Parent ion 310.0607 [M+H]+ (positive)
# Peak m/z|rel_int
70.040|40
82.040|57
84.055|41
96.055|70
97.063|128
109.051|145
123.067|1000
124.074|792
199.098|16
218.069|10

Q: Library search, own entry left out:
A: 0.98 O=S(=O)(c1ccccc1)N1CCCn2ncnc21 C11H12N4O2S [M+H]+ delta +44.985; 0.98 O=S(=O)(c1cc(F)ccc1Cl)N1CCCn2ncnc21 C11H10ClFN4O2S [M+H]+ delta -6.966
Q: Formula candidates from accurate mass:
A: C12H17Cl2NO4 (-0.1 ppm), C11H11N5O4S (+0.8 ppm), C9H13F2N5OS2 (+1.5 ppm), C10H14F2N3O2PS (+7.1 ppm); 66 CHNOPSFCl formulas within 10 ppm
Q: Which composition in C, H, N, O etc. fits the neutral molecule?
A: C11H11N5O4S
Q: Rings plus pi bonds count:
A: 9
Q: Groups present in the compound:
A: nitro, sulfonamide, benzene ring
Q: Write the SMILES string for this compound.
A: O=[N+]([O-])c1ccccc1S(=O)(=O)N1CCCn2ncnc21
Q: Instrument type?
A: Bruker timsTOF Pro 2
Q: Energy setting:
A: 40 eV
Q: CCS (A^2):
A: 156.4
